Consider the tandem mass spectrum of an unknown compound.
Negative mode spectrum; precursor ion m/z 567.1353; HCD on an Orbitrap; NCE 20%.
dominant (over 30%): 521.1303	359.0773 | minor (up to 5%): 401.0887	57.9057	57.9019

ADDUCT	[M+HCOO]-
FORMULA	C24H26O13
SMILES	COc1cc(-c2coc3cc(OC4OC(CO)C(O)C(O)C4O)c(OC)c(O)c3c2=O)cc(O)c1OC
NAME	Iridin
MAIN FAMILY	Iridaceae
